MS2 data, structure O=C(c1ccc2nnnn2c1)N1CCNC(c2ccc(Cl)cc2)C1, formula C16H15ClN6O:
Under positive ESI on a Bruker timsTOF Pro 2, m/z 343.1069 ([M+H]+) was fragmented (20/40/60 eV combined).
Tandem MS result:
S >30%: 119.0246 162.0668 207.0692 315.1013. M 5-30%: 91.0295 118.0408 130.0660 154.0429 180.0599 195.0692 298.0744.
CCS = 188.2
